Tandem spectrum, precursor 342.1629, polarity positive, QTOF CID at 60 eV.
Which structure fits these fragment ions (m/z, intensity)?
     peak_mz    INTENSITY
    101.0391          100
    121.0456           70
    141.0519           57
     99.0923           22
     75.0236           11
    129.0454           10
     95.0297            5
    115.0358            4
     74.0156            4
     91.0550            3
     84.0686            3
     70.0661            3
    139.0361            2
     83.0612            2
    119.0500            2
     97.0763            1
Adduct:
[M+H]+
Chemical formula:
C16H21F2N3O3
Which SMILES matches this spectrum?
CC(c1ccc(F)cc1F)N1CCN(CC(=O)NCC(=O)O)CC1
